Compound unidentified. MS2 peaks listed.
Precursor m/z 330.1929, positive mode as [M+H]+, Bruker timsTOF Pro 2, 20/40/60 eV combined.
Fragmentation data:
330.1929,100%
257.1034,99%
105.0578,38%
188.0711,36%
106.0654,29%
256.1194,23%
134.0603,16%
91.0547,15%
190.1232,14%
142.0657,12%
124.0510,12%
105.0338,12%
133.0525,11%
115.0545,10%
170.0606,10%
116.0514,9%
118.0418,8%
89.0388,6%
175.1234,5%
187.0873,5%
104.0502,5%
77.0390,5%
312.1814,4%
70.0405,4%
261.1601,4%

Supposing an [M+H]+ ion, M works out to 330.1929 - 1.0073 = 329.1856 Da.
Even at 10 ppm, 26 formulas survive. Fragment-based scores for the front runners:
C17H23N5O2 +1.4 ppm, 98%
C15H28N3O3P -3.7 ppm, 78%
C12H24ClN9 +4.0 ppm, 85%
C17H28FNO2S +9.6 ppm, 76%
In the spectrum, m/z 312.1814 is attributed to C17H22N5O+ from C17H23N5O2, which C12H24ClN9 cannot reproduce.
Best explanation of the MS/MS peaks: C17H23N5O2 (+1.4 ppm, RDBE 9).
Product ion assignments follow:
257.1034 C13H13N4O2+, loss of C4H11N
256.1194 C13H14N5O+, loss of C4H10O
190.1232 C12H16NO+, loss of C5H8N4O
188.0711 C11H10NO2+, loss of C6H14N4
142.0657 C10H8N+, loss of C7H16N4O2
134.0603 C8H8NO+, loss of C9H16N4O
106.0654 C7H8N+, loss of C10H16N4O2
105.0578 C7H7N+, loss of C10H17N4O2
91.0547 C7H7+, loss of C10H17N5O2; benzyl/tropylium
All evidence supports C17H23N5O2 with the connectivity CCC(C)NC(=O)c1ccc(CNC(=O)CCn2cncn2)cc1.
